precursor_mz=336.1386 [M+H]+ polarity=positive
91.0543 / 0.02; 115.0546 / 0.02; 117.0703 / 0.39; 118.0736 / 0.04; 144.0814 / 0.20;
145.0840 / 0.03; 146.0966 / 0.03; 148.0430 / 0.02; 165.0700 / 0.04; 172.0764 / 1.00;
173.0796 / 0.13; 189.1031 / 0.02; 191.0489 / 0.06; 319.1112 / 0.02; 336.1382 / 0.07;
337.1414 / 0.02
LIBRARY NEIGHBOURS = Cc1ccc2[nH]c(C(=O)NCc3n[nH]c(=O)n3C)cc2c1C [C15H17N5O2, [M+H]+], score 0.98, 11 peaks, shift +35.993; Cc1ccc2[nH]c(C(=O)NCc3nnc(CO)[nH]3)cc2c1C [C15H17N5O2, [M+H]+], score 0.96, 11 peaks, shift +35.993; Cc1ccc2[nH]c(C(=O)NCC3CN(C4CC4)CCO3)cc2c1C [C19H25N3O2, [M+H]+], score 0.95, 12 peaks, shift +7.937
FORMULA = C16H21N3O3S
FRAGMENTS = 172.0764 C11H10NO+, 144.0814 C10H10N+
SMILES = Cc1ccc2[nH]c(C(=O)N3CCCC3CS(N)(=O)=O)cc2c1C
NAME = [1-(4,5-dimethyl-1H-indole-2-carbonyl)pyrrolidin-2-yl]methanesulfonamide
INSTRUMENT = Bruker timsTOF Pro 2
COLLISION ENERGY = 20/40/60 eV combined
CCS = 179.9
